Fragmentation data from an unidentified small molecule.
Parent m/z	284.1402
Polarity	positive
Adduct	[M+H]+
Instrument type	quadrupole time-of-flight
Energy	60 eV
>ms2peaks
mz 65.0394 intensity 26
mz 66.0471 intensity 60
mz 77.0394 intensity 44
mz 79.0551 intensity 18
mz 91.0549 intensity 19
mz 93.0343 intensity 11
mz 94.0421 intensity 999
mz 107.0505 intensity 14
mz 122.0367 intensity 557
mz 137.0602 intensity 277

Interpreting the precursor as [M+H]+ gives M = 284.1402 - 1.0073, i.e. 283.1329 Da.
formula_candidates=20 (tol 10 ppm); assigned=C16H17N3O2; error=+3.0 ppm; rdbe=10
Proposed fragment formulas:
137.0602 C8H9O2+, loss of C8H9N3
77.0394 C6H5+, loss of C10H13N3O2; phenyl
66.0471 C5H6+, loss of C11H12N3O2
Substructure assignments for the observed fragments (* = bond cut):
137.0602 *Cc1ccc(OC)c(O)c1
Note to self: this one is COc1ccc(CN(C)c2nc(C)ccc2C#N)cc1O, C16H17N3O2.
